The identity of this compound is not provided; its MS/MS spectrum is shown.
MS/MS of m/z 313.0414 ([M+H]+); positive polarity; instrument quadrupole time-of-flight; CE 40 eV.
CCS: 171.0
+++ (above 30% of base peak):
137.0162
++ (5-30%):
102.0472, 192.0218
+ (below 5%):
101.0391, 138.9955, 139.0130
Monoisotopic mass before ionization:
312.0335
What's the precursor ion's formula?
C13H14ClN2O3S+
Give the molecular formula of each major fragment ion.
192.0218 C10H7ClNO+; 138.9955 C5H3N2OS+
Looking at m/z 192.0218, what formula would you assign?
C10H7ClNO+
The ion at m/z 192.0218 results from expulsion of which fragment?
C3H7NO2S
Molecular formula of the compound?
C13H13ClN2O3S
Rings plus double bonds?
8
Which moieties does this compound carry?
sulfonamide; benzene ring; aryl chloride
Which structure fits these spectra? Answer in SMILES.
O=S1(=O)CCCN1Cc1ncc(-c2cccc(Cl)c2)o1
